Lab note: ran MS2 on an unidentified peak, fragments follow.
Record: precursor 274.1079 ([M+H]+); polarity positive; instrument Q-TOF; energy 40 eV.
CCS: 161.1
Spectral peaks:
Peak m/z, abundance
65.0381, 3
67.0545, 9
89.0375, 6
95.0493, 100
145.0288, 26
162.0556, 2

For [M+H]+ the neutral molecule weighs 274.1079 - 1.0073 = 273.1006.
25 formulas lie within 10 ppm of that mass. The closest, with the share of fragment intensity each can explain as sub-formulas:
C8H15N7O2S -0.6 ppm, 100%
C15H15NO4 +1.9 ppm, 100%
C13H12FN5O -7.2 ppm, 100%
C8H12FN7O3 +7.5 ppm, 100%
Coverage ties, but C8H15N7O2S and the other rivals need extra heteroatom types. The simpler C15H15NO4 is right (+1.9 ppm; RDBE 9).
My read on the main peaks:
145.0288 C9H5O2+, loss of C6H11NO2
95.0493 C6H7O+, loss of C9H9NO3
89.0375 C7H5+, loss of C8H11NO4
67.0545 C5H7+, loss of C10H9NO4
65.0381 C5H5+, loss of C10H11NO4
Q: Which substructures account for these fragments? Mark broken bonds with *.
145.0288 *C(=O)c1cc2ccccc2o1
95.0493 *C(=O)C1CCCC1*
67.0545 *C1CCCC1*
65.0381 *C1CCCC1*
Formula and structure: C15H15NO4; O=C(NC1CCCC1C(=O)O)c1cc2ccccc2o1
